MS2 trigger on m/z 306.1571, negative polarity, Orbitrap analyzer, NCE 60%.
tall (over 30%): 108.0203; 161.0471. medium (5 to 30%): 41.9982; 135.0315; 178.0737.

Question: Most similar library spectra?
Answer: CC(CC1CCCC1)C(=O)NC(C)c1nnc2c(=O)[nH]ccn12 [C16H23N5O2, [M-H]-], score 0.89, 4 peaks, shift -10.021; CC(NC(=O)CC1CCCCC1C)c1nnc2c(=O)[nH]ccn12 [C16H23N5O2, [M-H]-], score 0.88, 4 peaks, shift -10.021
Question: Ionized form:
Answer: [M-H]-
Question: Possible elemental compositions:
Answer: C14H21N5O3 (-0.2 ppm), C14H29NO2S2 (+1.3 ppm), C11H22FN5O4 (-3.9 ppm), C9H21F4N5O2 (+4.0 ppm), C13H25NO7 (+4.1 ppm); 7 CHNOPSFCl formulas within 5 ppm
Question: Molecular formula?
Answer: C14H21N5O3
Question: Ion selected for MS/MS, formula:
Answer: C14H20N5O3-
Question: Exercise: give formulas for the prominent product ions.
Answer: 178.0737 C7H8N5O-, 161.0471 C7H5N4O-, 135.0315 C5H3N4O-, 41.9982 CNO-
Question: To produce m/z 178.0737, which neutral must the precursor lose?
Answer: C7H12O2
Question: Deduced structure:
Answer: CC(C)CC(C)OC(=O)NC(C)c1nnc2c(=O)[nH]ccn12
